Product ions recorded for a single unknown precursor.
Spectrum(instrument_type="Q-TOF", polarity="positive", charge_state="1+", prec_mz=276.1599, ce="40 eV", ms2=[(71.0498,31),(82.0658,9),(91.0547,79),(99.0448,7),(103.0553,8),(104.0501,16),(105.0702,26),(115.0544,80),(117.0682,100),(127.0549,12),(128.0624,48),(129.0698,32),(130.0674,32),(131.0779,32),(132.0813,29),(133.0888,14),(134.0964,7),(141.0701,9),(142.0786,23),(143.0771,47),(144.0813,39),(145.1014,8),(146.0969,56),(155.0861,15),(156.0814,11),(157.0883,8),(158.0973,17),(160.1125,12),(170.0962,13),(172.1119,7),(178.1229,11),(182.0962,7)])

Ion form [M+H]+; neutral M computed as 276.1599 - 1.0073 = 275.1526.
9 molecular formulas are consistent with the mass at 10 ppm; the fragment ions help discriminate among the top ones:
C16H21NO3 +1.7 ppm, 74%
C10H22N5O2P +5.5 ppm, 43%
C14H18FN5 -7.3 ppm, 71%
C9H18FN7O2 +7.4 ppm, 64%
Assigning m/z 71.0498 as C4H7O+ works for C16H21NO3; the same peak has no subformula in C14H18FN5.
Selected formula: C16H21NO3 (error +1.7 ppm, RDBE 7).
Can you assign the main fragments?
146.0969 C10H12N+, loss of C6H10O3
144.0813 C10H10N+, loss of C6H12O3
130.0674 C9H8N+, loss of C7H14O3
129.0698 C10H9+, loss of C6H13NO3
128.0624 C10H8+, loss of C6H14NO3
115.0544 C9H7+, loss of C7H15NO3
91.0547 C7H7+, loss of C9H15NO3
Cleaved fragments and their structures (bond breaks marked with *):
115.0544 *CC(*)(C)c1ccccc1
Best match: COC1(C(=O)N2CCOC(C)(c3ccccc3)C2)CC1 [C16H21NO3]
